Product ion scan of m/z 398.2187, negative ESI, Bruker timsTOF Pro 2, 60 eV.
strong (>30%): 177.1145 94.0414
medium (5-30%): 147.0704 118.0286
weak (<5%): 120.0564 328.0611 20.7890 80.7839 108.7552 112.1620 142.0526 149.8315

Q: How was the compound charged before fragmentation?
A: [M+HCOO]-
Q: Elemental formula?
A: C20H27N5O
Q: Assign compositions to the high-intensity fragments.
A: 177.1145 C9H13N4-, 120.0564 C6H6N3-, 94.0414 C4H4N3-
Q: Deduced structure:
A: C(Cc1ccccc1)C(C)NC(=O)N1CCC(Nc2cccnn2)CC1
